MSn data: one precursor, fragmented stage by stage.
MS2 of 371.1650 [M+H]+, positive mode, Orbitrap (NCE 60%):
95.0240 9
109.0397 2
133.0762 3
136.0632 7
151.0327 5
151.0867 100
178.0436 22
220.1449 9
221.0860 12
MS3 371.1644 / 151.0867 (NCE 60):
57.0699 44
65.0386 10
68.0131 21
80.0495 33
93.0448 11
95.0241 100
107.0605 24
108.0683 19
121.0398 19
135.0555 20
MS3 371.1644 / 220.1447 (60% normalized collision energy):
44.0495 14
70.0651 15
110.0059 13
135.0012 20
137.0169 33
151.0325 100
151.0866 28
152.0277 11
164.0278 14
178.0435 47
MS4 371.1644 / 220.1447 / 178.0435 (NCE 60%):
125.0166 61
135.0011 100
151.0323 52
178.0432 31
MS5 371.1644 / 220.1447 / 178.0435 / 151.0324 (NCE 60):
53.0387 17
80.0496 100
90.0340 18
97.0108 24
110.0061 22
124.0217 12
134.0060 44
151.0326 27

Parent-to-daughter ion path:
C18H23N6OS+, minus C10H12N4S gives C8H11N2O+
C18H23N6OS+, minus C6H5N3S gives C12H18N3O+
Molecular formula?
C18H22N6OS
Deduced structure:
C1CN(c2ncnc3sccc23)CCN1C(=O)c1cn[nH]c1C(C)(C)C
